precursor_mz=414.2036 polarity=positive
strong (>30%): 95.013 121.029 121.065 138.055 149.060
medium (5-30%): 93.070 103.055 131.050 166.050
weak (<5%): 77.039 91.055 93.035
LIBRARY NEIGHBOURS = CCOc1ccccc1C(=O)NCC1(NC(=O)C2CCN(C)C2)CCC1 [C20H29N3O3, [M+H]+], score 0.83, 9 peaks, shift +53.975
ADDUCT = [M+H]+
FORMULA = C22H27N3O5
FRAGMENTS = 149.060 C9H9O2+; 138.055 C7H8NO2+; 121.065 C8H9O+; 121.029 C7H5O2+; 95.013 C5H3O2+
SMILES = CCOc1ccccc1C(=O)N1CCC(NC(=O)CN(C)C(=O)c2ccco2)CC1
INSTRUMENT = Bruker timsTOF Pro 2
COLLISION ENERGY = 40 eV
CCS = 194.7
